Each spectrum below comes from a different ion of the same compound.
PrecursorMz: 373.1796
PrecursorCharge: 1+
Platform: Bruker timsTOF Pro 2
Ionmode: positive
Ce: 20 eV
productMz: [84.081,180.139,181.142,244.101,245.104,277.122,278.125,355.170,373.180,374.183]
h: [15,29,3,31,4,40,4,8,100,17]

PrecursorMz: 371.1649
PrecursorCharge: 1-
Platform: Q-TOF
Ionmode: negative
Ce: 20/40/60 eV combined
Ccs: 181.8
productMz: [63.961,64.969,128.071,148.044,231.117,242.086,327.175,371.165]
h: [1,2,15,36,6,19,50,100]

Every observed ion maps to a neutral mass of 372.1723 from 373.1796 as [M+H]+, 372.1722 from 371.1649 as [M-H]-.
{"formula": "C17H28N2O5S", "fragments": "from the [M-H]- precursor, 327.175 C16H27N2O3S-; 242.086 C11H16NO3S-; 231.117 C10H19N2O2S-; 148.044 C5H10NO2S-; 128.071 C6H10NO2-", "smiles": "O=C(O)C1CCCN(S(=O)(=O)C2CCCN(C(=O)C3CCCC3)C2)C1"}
